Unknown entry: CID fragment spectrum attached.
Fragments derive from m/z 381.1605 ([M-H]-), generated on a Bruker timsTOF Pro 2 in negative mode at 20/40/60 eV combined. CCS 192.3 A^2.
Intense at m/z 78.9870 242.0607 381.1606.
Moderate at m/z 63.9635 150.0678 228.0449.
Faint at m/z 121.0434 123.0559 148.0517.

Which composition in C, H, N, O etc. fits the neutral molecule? C17H26N4O4S
What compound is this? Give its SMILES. CC1CCC(NC(=O)Cn2cnc3c(c2=O)CCN(S(C)(=O)=O)C3)CC1
